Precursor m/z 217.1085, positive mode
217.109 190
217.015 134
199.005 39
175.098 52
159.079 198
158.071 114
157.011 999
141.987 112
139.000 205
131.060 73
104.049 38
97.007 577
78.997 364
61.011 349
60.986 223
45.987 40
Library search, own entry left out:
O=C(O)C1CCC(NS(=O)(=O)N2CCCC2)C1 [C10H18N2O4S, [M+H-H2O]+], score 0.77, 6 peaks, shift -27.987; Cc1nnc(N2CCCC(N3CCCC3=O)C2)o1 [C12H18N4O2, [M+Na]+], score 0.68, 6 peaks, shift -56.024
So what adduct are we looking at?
[M+H-2H2O]+
Possible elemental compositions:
C11H16N4O3 (+0.4 ppm), C9H18F2N4S (+1.3 ppm), C6H17ClN8O (+3.8 ppm), C8H17FN4O4 (-4.1 ppm); 5 CHNOPSFCl formulas within 5 ppm
Proposed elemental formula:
C11H16N4O3
Identify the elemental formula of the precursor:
C11H13N4O+
Major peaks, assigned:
175.098 C9H11N4+
Fragment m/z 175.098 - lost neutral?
C2H2O
Connectivity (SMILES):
c1cc(C(=O)N2CCN(C(=O)COC)CC2)[nH]n1
Which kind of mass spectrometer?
Orbitrap ID-X, MSn scans merged into one pseudo-MS2
Collision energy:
stepped or merged NCE 20/30/40/60
